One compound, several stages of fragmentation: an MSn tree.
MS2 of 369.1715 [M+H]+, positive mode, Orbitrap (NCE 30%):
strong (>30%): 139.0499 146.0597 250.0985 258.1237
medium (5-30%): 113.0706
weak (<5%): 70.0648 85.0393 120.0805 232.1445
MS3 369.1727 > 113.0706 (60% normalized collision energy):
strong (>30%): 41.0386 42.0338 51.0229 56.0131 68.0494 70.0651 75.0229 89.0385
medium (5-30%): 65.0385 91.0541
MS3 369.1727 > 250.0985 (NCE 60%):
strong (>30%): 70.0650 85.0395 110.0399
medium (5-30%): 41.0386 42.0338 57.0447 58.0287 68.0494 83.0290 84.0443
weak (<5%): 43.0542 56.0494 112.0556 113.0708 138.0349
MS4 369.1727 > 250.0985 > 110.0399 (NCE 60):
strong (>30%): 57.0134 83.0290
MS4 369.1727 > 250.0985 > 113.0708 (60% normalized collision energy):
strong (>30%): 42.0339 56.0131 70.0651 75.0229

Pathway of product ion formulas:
C20H22FN4O2+ -(C15H13FN2O)-> C5H9N2O+
C20H22FN4O2+ -(C8H9N)-> C12H13FN3O2+ -(C6H8N2O2)-> C6H5FN+
C20H22FN4O2+ -(C8H9N)-> C12H13FN3O2+ -(C7H4FNO)-> C5H9N2O+
- Composition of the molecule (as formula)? C20H21FN4O2
- SMILES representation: O=C(Nc1ccc(F)cc1)NC1CCN(C(=O)N2CCc3ccccc32)C1
